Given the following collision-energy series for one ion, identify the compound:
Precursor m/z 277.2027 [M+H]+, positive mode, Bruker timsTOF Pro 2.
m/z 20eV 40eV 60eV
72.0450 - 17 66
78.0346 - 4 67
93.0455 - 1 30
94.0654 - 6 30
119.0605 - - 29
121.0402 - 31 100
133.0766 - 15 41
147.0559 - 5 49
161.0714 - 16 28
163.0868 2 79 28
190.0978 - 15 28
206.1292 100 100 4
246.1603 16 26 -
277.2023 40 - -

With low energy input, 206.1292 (C11H16N3O+) is the prominent product ion; with high energy input, 121.0402 (C6H5N2O+) is.
Fragments: 246.1603 C14H20N3O+; 206.1292 C11H16N3O+; 190.0978 C10H12N3O+; 163.0868 C9H11N2O+; 161.0714 C9H9N2O+; 147.0559 C8H7N2O+; 133.0766 C8H9N2+; 121.0402 C6H5N2O+
Formula: C15H24N4O
Smiles: N1(C)C(C)CN(c2ccc(C(=O)N(C)C)cn2)CC1C
Name: N,N-dimethyl-6-[(3R,5S)-3,4,5-trimethylpiperazin-1-yl]pyridine-3-carboxamide
